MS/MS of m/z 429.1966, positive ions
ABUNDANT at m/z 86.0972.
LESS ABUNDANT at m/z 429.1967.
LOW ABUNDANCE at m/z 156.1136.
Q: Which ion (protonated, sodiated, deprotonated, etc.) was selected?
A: [M+H]+
Q: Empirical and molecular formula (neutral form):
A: C22H28N4O3S
Q: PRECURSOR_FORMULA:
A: C22H29N4O3S+
Q: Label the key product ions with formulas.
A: 86.0972 C5H12N+
Q: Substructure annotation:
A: tertiary amine, sulfonamide, benzene ring
Q: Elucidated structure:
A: C1CCC(NS(=O)(=O)c2cccc3ccccc23)(c2noc(CN(CC)CC)n2)C1
Q: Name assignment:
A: N-(1-{5-[(diethylamino)methyl]-1,2,4-oxadiazol-3-yl}cyclopentyl)naphthalene-1-sulfonamide
Q: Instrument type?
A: Bruker timsTOF Pro 2
Q: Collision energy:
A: 20 eV
Q: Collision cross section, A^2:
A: 199.2
